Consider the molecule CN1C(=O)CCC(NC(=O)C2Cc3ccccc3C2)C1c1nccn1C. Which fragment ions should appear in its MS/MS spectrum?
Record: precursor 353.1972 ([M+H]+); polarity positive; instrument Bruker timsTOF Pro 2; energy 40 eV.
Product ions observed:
Strong (> 30 %): 192.114, 117.070, 178.098
Medium (5–30 %): 150.103, 127.087, 83.061, 164.119, 191.130
CCS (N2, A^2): 183.2
